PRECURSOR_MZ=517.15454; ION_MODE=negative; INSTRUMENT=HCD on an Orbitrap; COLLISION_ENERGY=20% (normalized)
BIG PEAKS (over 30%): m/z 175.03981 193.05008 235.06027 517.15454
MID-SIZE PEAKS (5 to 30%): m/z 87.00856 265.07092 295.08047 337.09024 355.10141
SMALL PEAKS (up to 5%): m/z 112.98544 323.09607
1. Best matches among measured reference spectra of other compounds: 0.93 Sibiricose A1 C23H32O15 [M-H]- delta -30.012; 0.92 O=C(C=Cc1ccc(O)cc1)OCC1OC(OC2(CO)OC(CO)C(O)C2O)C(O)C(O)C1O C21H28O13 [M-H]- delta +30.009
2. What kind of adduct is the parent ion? [M-H]-
3. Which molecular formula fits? C22H30O14
4. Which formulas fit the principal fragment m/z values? 235.06027 C12H11O5-; 193.05008 C10H9O4-; 175.03981 C10H7O3-
5. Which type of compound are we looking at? Cinnamic acids and derivatives / Hydroxycinnamic acids and derivatives
6. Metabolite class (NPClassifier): Shikimates and Phenylpropanoids / Phenylpropanoids (C6-C3)
7. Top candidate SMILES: COc1cc(C=CC(=O)OCC2OC(OC3(CO)OC(CO)C(O)C3O)C(O)C(O)C2O)ccc1O
8. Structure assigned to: Arillatose B
9. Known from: Beta vulgaris
